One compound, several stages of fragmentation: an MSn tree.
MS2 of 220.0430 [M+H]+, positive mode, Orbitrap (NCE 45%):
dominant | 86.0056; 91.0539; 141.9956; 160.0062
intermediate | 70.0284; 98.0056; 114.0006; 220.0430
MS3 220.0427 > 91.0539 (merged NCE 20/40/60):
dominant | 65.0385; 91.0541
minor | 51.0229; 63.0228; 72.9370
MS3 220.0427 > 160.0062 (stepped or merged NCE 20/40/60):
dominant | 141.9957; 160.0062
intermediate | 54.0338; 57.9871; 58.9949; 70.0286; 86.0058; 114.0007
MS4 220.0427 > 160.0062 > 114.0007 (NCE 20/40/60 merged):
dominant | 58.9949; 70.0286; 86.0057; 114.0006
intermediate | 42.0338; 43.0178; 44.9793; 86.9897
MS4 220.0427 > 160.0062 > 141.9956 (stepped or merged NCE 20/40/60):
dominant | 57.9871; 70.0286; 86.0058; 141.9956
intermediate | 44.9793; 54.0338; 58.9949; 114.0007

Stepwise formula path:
C11H10NO2S+ -(C4H3NO2S)-> C7H7+
Candidate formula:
C11H9NO2S
Can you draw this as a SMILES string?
c1cccc(Cc2ncc(C(=O)O)s2)c1
